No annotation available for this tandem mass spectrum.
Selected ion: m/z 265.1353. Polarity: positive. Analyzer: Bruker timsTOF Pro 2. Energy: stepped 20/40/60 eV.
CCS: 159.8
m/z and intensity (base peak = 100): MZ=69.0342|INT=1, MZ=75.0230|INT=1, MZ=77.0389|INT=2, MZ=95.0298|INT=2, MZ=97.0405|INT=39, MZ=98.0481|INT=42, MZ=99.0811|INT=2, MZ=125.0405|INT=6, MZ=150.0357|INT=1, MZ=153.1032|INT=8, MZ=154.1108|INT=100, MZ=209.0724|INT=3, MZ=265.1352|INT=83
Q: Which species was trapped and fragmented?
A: [M+H]+
Q: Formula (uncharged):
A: C14H17FN2O2
Q: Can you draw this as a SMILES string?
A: CC(C)(C)Cc1nnc(COc2ccccc2F)o1
Q: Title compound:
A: 2-(2,2-dimethylpropyl)-5-[(2-fluorophenoxy)methyl]-1,3,4-oxadiazole
